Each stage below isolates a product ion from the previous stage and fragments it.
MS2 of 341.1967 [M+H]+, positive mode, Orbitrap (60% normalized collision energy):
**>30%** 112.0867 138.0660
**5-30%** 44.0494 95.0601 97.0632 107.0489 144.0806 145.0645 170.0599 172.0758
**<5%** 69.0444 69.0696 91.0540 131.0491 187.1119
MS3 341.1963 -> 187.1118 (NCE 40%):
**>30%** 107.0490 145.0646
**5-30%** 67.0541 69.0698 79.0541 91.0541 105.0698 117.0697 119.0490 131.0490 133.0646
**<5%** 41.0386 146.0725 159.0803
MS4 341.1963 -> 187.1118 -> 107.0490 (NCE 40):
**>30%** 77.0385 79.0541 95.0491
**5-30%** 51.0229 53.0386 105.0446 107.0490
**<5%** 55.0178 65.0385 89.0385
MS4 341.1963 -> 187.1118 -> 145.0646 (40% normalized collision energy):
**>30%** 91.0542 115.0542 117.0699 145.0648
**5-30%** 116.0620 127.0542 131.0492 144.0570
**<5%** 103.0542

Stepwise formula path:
C19H25N4O2+ -(C6H10N4O)-> C13H15O+ -(C6H8)-> C7H7O+
C19H25N4O2+ -(C6H10N4O)-> C13H15O+ -(C3H6)-> C10H9O+
1. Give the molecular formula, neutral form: C19H24N4O2
2. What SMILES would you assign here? Cc1cc(NC(=O)NC2CC3(CCCC3)Oc3ccccc32)n(C)n1
